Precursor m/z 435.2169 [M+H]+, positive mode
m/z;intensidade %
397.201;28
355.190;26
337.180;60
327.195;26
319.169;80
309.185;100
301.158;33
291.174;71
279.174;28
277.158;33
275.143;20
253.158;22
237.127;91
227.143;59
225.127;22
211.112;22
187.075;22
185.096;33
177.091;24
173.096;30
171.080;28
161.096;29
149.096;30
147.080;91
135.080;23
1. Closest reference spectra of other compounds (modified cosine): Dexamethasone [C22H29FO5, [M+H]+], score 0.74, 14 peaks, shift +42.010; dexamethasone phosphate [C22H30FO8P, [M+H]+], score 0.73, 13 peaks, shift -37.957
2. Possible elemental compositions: C20H30N6O3S (-0.9 ppm), C24H31FO6 (-1.9 ppm), C15H33F2N4O6P (-2.2 ppm), C21H32F2O7 (-4.6 ppm); 74 CHNOPSFCl formulas within 5 ppm
3. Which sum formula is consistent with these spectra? C24H31FO6
4. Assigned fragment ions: 337.180 C22H25O3+, 319.169 C22H23O2+, 309.185 C21H25O2+, 277.158 C20H21O+, 237.127 C17H17O+, 227.143 C16H19O+, 185.096 C13H13O+, 147.080 C10H11O+
5. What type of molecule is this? Pregnane steroids
6. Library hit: Dexamethasone acetate
7. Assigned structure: CC(=O)OCC(=O)C1(O)C(C)CC2C3CCC4=CC(=O)C=CC4(C)C3(F)C(O)CC21C
8. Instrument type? Orbitrap ID-X
9. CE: 20% (normalized)
